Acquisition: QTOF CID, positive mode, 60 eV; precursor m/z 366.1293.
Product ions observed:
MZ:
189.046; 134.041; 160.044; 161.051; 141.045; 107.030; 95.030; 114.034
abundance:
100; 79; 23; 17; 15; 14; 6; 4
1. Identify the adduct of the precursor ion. [M+H]+
2. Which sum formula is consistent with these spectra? C17H20FN3O3S
3. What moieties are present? amide, benzene ring, piperidine, pyrazole, aryl fluoride
4. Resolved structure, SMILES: CS(=O)(=O)CC1CCCN(C(=O)c2ccn(-c3ccc(F)cc3)n2)C1
